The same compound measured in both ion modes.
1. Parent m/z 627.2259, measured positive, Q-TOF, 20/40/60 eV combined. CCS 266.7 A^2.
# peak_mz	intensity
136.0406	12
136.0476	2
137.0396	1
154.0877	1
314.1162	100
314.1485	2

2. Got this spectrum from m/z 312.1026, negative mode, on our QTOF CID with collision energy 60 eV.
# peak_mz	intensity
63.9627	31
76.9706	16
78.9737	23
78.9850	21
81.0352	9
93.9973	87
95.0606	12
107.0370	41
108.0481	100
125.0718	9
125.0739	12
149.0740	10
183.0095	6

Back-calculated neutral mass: 313.1093 from 627.2259 as [2M+H]+, 313.1099 from 312.1026 as [M-H]-.
From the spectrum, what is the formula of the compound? C13H19N3O4S. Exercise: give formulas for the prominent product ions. from the [2M+H]+ precursor, 314.1162 C13H20N3O4S+; 136.0406 C7H6NO2+. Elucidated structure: Cn1cc(C(=O)NC2CCCN(S(C)(=O)=O)C2)ccc1=O.
